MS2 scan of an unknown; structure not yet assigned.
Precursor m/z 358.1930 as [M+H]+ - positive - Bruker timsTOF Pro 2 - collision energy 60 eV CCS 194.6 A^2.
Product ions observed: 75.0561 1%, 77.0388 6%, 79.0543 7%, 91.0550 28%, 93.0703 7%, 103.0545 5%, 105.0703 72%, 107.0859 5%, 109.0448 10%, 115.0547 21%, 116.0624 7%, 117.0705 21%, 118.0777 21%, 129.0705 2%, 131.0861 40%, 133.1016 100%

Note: [M+H]+ assumed; M = 358.1930 - 1.0073 = 357.1857 Da.
Formula: C20H24FN3O2, +1.3 ppm, RDBE 10 (one of 46 candidates at 10 ppm).
Explained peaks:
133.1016 C10H13+, loss of C10H12FN3O2
131.0861 C10H11+, loss of C10H14FN3O2
115.0547 C9H7+, loss of C11H18FN3O2
109.0448 C7H6F+, loss of C13H19N3O2; fluorobenzyl
105.0703 C8H9+, loss of C12H16FN3O2
Substructures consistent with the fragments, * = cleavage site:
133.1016 *C(C)c1cc(C)ccc1C
131.0861 *C(C)c1cc(C)ccc1C
109.0448 *Cc1ccc(F)cc1
105.0703 *c1cc(C)ccc1C
What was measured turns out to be Cc1ccc(C)c(C(C)NC(=O)CNC(=O)NCc2ccc(F)cc2)c1, i.e. C20H24FN3O2.
